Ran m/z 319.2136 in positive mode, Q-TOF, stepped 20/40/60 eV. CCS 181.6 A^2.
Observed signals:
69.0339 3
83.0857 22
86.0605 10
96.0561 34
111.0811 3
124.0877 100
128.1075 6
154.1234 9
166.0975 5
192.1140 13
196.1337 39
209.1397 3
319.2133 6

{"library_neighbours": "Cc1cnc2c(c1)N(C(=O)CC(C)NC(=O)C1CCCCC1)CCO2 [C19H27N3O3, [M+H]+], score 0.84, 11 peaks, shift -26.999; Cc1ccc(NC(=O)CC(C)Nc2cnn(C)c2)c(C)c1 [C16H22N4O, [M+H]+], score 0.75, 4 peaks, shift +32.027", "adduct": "[M+H]+", "neutral_mass": "318.2056", "formula": "C17H26N4O2", "fragments": "196.1337 C11H18NO2+, 192.1140 C10H14N3O+, 124.0877 C6H10N3+, 96.0561 C4H6N3+, 83.0857 C6H11+", "rdbe": "7", "groups": "amide, pyrazole", "smiles": "C1CCCCC1C(=O)NC(C)CC(=O)N1CCCn2nccc21", "name": "N-(4-oxo-4-{4H,5H,6H,7H-pyrazolo[1,5-a]pyrimidin-4-yl}butan-2-yl)cyclohexanecarboxamide"}
